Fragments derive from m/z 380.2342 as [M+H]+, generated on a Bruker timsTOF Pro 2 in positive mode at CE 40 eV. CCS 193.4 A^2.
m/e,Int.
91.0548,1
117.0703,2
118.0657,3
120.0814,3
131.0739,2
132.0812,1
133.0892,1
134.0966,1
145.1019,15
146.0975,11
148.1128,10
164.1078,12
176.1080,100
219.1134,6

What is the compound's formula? C23H29N3O2. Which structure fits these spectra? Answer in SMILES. CC1(C)CC(NC(=O)NCc2ccccc2N2CCOCC2)c2ccccc21. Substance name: 3-(3,3-dimethyl-2,3-dihydro-1H-inden-1-yl)-1-{[2-(morpholin-4-yl)phenyl]methyl}urea.
